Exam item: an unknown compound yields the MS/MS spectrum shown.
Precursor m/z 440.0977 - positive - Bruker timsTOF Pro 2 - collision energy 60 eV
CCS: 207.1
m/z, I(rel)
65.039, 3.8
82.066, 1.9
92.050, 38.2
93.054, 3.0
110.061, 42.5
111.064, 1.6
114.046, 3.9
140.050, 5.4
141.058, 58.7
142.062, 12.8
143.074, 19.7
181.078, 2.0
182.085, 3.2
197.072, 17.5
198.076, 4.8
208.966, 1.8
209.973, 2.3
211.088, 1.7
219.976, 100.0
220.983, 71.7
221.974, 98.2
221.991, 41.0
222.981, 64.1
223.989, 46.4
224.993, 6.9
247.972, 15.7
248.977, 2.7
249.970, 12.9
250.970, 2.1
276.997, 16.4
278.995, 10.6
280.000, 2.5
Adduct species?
[M+H]+
Molecular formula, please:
C22H22BrN3O2
Resolved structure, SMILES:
Cc1ccc(OC2CCN(C(=O)c3cc(C)nc4ccc(Br)cc34)CC2)nc1
